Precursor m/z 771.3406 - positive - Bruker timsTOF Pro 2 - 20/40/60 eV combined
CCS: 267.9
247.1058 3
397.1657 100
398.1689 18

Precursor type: [2M+Na]+. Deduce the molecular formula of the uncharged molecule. C19H23FN4O3. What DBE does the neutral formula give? 10.
